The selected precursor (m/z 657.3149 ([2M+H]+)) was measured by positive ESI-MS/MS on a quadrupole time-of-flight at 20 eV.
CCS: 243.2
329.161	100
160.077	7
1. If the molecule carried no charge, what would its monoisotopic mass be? 328.1535
2. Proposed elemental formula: C17H20N4O3
3. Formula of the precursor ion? C34H41N8O6+
4. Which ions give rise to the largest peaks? 329.161 C17H21N4O3+; 160.077 C10H10NO+
5. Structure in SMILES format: Cc1noc(C2CC(O)CN2C(=O)c2ccc3c(c2)N(C)CC3)n1
